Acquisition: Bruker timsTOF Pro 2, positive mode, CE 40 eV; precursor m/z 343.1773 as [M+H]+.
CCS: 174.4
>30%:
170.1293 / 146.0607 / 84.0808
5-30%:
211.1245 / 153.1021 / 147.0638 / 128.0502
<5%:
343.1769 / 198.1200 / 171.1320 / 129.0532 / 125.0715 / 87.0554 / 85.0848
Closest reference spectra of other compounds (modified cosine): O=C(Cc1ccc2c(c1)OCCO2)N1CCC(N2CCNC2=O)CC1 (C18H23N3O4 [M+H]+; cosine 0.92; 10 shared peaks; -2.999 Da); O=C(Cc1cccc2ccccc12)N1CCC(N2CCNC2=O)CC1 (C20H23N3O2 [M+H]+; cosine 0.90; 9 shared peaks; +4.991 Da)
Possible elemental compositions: C18H22N4O3 (+2.4 ppm), C11H19FN10O2 (+6.9 ppm), C15H32ClO4P (-7.7 ppm), C12H27ClN4O5 (+8.8 ppm), C16H21F3N4O (+9.6 ppm); 46 CHNOPSFCl formulas within 10 ppm
Which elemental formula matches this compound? C18H22N4O3
If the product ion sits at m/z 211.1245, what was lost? C4H8N2O3
Which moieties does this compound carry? amide; lactam; urea; benzene ring; piperidine
Translate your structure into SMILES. O=C1CC(C(=O)N2CCC(N3CCNC3=O)CC2)c2ccccc2N1
